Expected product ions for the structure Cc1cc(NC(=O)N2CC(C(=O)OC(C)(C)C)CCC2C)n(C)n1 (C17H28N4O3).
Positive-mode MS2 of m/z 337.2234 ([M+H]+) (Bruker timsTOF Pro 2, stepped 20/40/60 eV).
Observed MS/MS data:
{"mz": [98.097, 110.072, 126.092, 138.067, 144.103, 200.165, 281.162, 337.224], "h": [6, 4, 7, 100, 46, 6, 9, 11], "annotation": ["C6H12N+", "C5H8N3+", "C7H12NO+", "C6H8N3O+", "C7H14NO2+", "C11H22NO2+", "C13H21N4O3+", "C17H29N4O3+"]}
CCS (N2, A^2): 184.4
